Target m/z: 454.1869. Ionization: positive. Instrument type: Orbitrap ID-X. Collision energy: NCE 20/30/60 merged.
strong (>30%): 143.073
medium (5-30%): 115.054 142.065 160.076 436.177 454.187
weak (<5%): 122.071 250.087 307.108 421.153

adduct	[M+H]+
neutral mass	453.1801
formula	C26H23N5O3
fragments	436.177 C26H22N5O2+; 421.153 C25H19N5O2+; 160.076 C10H10NO+; 143.073 C10H9N+; 142.065 C10H8N+
groups	amide, methoxy, benzene ring, pyridine, pyrazole, pyrimidine
smiles	Cc1cc2nc(C)cc(C(=O)Nc3ccc(OC)c(OCc4ccc5ccccc5n4)c3)n2n1
